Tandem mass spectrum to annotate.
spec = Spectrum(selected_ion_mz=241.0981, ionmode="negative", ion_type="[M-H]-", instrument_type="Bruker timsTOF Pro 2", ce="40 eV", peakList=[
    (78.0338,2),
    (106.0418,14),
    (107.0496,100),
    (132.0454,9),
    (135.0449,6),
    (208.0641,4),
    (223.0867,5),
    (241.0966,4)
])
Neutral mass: 242.1055. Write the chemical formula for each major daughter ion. 223.0867 C14H11N2O-; 208.0641 C13H8N2O-; 135.0449 C8H7O2-; 132.0454 C8H6NO-; 107.0496 C7H7O-; 106.0418 C7H6O-. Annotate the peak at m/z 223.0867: C14H11N2O-. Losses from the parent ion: H2O (water) to 223.0867. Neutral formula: C14H14N2O2. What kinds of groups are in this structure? amide, phenol, benzene ring, pyridine. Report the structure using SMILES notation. c1ccc(CNC(=O)c2cccc(C)c2O)cn1.
